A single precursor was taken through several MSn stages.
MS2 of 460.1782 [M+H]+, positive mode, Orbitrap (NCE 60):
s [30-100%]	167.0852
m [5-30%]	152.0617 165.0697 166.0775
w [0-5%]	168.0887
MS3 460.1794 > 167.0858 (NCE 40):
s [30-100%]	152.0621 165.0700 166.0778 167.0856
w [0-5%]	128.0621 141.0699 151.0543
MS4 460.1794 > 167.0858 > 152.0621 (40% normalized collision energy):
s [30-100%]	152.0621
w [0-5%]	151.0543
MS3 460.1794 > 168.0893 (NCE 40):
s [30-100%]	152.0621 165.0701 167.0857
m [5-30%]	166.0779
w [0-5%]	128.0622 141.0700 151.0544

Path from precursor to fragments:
C27H27ClN3O2+ -(C14H16ClN3O2)-> C13H11+ -(CH3)-> C12H8+
FORMULA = C27H26ClN3O2
SMILES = c1ccc(C(c2ccccc2)N2CCN(C3CC(=O)N(c4ccccc4Cl)C3=O)CC2)cc1
NAME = 1-(2-chlorophenyl)-3-[4-(diphenylmethyl)piperazin-1-yl]pyrrolidine-2,5-dione
